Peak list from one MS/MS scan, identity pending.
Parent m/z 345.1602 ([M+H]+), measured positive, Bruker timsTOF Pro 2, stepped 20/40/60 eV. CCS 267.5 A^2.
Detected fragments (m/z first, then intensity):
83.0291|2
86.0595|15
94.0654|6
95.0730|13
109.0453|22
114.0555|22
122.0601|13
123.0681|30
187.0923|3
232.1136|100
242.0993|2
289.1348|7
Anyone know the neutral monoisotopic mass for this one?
344.1536
Which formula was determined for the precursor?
C19H22FN2O3+
Peak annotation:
232.1136 C14H15FNO+, 123.0681 C7H9NO+, 114.0555 C5H8NO2+
The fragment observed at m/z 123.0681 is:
C7H9NO+
Fragment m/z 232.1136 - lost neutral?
C5H7NO2
Deduce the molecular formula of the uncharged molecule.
C19H21FN2O3
Suggested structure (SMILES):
CCC(=O)NCC(=O)Nc1ccc(OCc2cccc(F)c2)cc1C
